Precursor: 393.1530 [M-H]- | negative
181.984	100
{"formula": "C17H26N6OS2", "precursor_ion": "C17H25N6OS2-", "groups": "tertiary amine, urea, piperazine, thiophene", "smiles": "CC(C)C(CNC(=O)Nc1nnc(-c2ccsc2)s1)N1CCN(C)CC1", "instrument": "Bruker timsTOF Pro 2", "collision_energy": "40 eV", "ccs": "212.3"}
